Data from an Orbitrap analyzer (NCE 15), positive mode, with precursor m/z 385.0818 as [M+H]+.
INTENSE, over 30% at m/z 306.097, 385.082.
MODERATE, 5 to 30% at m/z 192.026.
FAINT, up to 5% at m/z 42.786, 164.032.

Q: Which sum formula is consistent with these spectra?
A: C17H15F3N2O3S
Q: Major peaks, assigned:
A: 306.097 C16H13F3N2O+
Q: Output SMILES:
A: N1(C(=O)c2ccc(C(F)(F)F)cn2)CCCc2ccc(S(C)(=O)=O)cc21
Q: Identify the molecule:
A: 7-methanesulfonyl-1-[5-(trifluoromethyl)pyridine-2-carbonyl]-1,2,3,4-tetrahydroquinoline
